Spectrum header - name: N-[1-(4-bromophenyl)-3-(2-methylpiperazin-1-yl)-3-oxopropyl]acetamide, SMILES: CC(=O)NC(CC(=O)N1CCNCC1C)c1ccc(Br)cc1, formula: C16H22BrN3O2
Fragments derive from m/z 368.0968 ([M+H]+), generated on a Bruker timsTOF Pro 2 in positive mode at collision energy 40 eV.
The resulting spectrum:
abundant: 127.0876 [C6H11N2O+], 183.9766 [C7H7BrN+], 208.9606 [C9H6BrO+]
less abundant: 84.0813 [C5H10N+], 99.0923 [C5H11N2+], 101.1081 [C5H13N2+], 180.9659 [C8H6Br+], 225.9869 [C9H9BrNO+]
low abundance: 130.0424
Collision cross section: 183.3
